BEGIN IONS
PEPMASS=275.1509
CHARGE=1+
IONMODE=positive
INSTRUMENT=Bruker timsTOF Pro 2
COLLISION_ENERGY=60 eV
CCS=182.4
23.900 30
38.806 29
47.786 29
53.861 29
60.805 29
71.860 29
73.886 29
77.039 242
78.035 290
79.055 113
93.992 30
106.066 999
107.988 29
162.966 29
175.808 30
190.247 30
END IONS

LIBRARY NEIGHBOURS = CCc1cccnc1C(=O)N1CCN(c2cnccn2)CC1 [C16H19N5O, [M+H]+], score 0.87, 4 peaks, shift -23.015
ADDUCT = [M+H]+
CANDIDATE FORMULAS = C9H21F3N4S (-1.0 ppm), C11H19FN4O3 (-1.8 ppm), C14H18N4O2 (+2.4 ppm); 13 CHNOPSFCl formulas within 10 ppm
FORMULA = C14H18N4O2
GROUPS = alcohol; tertiary amine; pyridine; pyrrolidine
SMILES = Cc1noc(C2CC(O)CN2Cc2cccnc2C)n1
